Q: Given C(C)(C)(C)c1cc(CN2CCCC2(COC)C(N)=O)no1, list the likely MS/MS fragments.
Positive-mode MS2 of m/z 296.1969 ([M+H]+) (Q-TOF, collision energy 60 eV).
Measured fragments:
high [30-100%] | 98.0606
mid [5-30%] | 114.0920, 82.0659, 70.0662, 126.0919, 96.0812, 80.0505, 94.0659
